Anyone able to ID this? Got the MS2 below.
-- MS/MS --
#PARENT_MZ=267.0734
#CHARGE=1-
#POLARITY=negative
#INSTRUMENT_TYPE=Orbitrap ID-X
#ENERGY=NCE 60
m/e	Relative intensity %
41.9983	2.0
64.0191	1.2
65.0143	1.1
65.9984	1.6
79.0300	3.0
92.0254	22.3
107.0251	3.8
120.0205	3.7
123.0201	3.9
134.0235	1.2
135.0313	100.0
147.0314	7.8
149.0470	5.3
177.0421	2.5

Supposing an [M-H]- ion, M works out to 267.0734 + 1.0073 = 268.0807 Da.
Of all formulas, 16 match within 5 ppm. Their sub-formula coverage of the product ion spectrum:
C10H12N4O5 -0.3 ppm, 100%
C8H14F2N4O2S +0.5 ppm, 24%
C10H20O4S2 +1.4 ppm, 73%
C11H16N4S2 -3.6 ppm, 89%
C11H13FN4OS +4.7 ppm, 96%
Result: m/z 177.0421 explained (C7H5N4O2-, C10H12N4O5); not explained (C11H13FN4OS).
Note: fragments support C10H12N4O5 best. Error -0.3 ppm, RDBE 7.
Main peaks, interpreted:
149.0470 C6H5N4O-, loss of C4H6O4
147.0314 C6H3N4O-, loss of C4H8O4
135.0313 C5H3N4O-, loss of an anhydropentose (C5H8O4)
120.0205 C5H2N3O-, loss of C5H9NO4
Compound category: Pyrazolo3,4-dpyrimidine glycosides
Best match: c12cnn(C3OC(CO)C(O)C3O)c1ncnc2O [C10H12N4O5]
